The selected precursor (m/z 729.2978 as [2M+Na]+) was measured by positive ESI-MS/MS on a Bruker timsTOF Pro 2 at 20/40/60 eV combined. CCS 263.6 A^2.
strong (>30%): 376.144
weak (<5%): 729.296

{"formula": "C20H20FN3O2", "rdbe": "12"}
